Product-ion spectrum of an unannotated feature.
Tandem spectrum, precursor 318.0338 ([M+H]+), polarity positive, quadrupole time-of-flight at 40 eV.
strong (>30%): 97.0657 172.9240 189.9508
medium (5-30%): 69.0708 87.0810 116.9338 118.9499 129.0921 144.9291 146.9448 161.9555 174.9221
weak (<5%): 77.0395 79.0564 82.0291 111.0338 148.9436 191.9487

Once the [M+H]+ adduct is accounted for, M = 318.0338 - 1.0073 = 317.0265 Da.
The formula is C12H16BrNO4 (+0.8 ppm, RDBE 5).
Main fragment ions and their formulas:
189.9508 C5H5BrNO2+, loss of C7H12O2
172.9240 C5H2BrO2+, loss of C7H15NO2
146.9448 C4H4BrO+, loss of C8H13NO3
144.9291 C4H2BrO+, loss of C8H15NO3
129.0921 C7H13O2+, loss of C5H4BrNO2
118.9499 C3H4Br+, loss of C9H13NO4
116.9338 C3H2Br+, loss of C9H15NO4
97.0657 C6H9O+, loss of C6H8BrNO3
69.0708 C5H9+, loss of C7H8BrNO4
Structural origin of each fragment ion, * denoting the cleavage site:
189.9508 *NC(=O)c1coc(Br)c1
172.9240 *C(=O)c1coc(Br)c1
146.9448 *c1coc(Br)c1
144.9291 *c1coc(Br)c1
Hit: methyl 4-[(5-bromofuran-3-yl)formamido]-4-methylpentanoate, C12H16BrNO4, COC(=O)CCC(C)(C)NC(=O)c1coc(Br)c1
